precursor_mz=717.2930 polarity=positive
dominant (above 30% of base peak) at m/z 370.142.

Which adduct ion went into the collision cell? [2M+Na]+. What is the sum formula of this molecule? C22H21NO3. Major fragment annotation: 370.142 C22H21NNaO3+. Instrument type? Bruker timsTOF Pro 2. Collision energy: stepped 20/40/60 eV. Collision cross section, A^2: 255.3.
